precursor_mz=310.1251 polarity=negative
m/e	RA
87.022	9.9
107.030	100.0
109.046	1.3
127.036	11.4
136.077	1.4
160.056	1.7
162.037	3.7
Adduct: [M-H]-
Candidate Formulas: C11H22FN3O4S (+2.8 ppm), C16H19F2NO3 (-3.0 ppm), C11H25N3O3S2 (-4.4 ppm), C9H19F2N7OS (-5.2 ppm), C12H23FNO5P (+8.3 ppm); 32 CHNOPSFCl formulas within 10 ppm
Formula: C16H19F2NO3
Smiles: Cc1cc(F)c(C(=O)N2CCCC(CCC(=O)O)C2)cc1F
Instrument: Bruker timsTOF Pro 2
Collision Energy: 60 eV
Ccs: 177.8
